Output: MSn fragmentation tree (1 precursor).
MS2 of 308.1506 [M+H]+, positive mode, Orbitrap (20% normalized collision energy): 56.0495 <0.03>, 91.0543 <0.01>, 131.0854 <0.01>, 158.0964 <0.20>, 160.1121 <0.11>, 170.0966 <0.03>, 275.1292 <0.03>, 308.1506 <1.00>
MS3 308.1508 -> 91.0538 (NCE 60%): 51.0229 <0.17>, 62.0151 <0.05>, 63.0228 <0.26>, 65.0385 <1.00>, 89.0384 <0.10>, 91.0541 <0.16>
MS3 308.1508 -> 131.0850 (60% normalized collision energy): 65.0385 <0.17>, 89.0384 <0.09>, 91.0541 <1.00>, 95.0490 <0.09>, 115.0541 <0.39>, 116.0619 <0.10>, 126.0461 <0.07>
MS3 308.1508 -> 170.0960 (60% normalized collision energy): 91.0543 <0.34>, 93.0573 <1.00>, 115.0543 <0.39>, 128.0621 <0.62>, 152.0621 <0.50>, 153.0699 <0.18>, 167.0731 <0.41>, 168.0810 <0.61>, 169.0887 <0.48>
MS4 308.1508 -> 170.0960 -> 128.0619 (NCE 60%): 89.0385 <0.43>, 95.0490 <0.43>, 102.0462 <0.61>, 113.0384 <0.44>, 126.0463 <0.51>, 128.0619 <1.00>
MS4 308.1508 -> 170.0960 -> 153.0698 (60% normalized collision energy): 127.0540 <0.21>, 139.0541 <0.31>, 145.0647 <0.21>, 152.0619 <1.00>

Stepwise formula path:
C17H18N5O+ -(C10H11N5O)-> C7H7+
C17H18N5O+ -(C7H7N5O)-> C10H11+
- MolecularFormula: C17H17N5O
- Enter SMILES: c1ccc(C2(c3nc(-c4ccncn4)no3)CCNCC2)cc1
